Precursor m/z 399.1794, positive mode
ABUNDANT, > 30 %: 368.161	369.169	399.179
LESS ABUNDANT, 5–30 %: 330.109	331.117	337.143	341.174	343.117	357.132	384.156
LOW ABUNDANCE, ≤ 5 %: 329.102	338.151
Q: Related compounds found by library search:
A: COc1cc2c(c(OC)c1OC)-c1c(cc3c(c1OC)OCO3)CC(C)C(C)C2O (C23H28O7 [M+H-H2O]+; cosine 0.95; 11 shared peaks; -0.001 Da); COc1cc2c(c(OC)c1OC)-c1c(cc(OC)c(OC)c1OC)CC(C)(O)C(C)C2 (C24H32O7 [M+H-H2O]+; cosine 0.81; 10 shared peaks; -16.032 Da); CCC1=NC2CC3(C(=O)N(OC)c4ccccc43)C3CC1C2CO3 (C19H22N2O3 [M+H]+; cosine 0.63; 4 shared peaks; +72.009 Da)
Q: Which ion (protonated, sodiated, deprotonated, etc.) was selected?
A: [M+H-H2O]+
Q: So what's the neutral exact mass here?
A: 416.1835
Q: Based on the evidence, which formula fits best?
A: C23H28O7
Q: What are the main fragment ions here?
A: 369.169 C22H25O5+; 368.161 C22H24O5+; 357.132 C20H21O6+; 337.143 C21H21O4+; 330.109 C18H18O6+
Q: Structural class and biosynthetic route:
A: Shikimates and Phenylpropanoids / Lignans / Dibenzocyclooctadienes lignans
Q: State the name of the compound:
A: Besigomsin
Q: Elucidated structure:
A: COc1cc2c(c(OC)c1OC)-c1c(cc3c(c1OC)OCO3)CC(C)C(C)(O)C2
Q: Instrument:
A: Orbitrap ID-X
Q: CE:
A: NCE 20%
